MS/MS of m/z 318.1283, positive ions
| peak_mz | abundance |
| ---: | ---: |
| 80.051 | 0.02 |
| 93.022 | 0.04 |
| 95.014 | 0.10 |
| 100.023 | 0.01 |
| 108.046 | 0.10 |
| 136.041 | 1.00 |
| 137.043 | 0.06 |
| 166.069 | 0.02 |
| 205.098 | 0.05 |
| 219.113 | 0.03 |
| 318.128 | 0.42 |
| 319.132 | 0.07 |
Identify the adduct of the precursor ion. [M+H]+
Which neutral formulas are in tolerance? C11H22F2NO5P (+2.1 ppm), C16H19N3O2S (+3.9 ppm), C9H20FN3O8 (-7.6 ppm); 50 CHNOPSFCl formulas within 10 ppm
Molecular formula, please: C16H19N3O2S
Identify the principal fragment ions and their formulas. 205.098 C11H13N2O2+; 136.041 C7H6NO2+; 108.046 C6H6NO+
Elucidated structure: n1c(C)csc1C1CCCCN1C(=O)c1ccc(OC)nc1
Annotated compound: 2-methoxy-5-[2-(4-methyl-1,3-thiazol-2-yl)piperidine-1-carbonyl]pyridine
Instrument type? Bruker timsTOF Pro 2
Collision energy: 20/40/60 eV combined
CCS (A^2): 173.6
